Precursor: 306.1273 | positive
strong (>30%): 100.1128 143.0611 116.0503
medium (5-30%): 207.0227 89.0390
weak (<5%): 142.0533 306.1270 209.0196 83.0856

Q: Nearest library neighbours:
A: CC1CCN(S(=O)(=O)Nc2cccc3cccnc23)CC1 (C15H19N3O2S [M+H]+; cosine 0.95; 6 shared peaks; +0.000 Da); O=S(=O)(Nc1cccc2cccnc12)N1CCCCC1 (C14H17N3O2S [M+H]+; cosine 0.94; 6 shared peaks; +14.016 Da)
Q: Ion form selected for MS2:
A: [M+H]+
Q: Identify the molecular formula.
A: C15H19N3O2S
Q: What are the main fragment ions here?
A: 207.0227 C9H7N2O2S+; 143.0611 C9H7N2+; 142.0533 C9H6N2+; 100.1128 C6H14N+
Q: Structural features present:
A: aniline nitrogen, sulfonamide, benzene ring, pyridine
Q: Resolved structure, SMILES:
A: O=S(=O)(Nc1cccc2cccnc12)N1CCCCCC1
Q: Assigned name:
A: N-(quinolin-8-yl)azepane-1-sulfonamide
Q: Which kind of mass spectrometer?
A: Bruker timsTOF Pro 2
Q: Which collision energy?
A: stepped 20/40/60 eV
Q: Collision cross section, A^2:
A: 166.8
